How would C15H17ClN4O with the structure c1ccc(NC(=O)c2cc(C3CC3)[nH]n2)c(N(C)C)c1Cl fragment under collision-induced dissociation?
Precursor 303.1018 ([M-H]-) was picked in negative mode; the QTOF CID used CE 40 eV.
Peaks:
303.1010   0.04
258.0412   0.04
193.0541   0.13
117.0438   0.02
107.0621   1.00
66.0357   0.13
65.0150   0.20
64.0064   0.03
CCS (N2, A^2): 176.3
